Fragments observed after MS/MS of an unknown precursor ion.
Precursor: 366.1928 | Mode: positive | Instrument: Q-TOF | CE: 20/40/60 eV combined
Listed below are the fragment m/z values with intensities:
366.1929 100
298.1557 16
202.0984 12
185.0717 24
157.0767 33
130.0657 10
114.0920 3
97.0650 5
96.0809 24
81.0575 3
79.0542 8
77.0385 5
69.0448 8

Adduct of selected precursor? [M+H]+. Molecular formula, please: C20H23N5O2. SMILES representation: O=C(Cc1ccc(-n2ccnc2)cc1)NC1CC(Cn2ccnc2)CC1O.
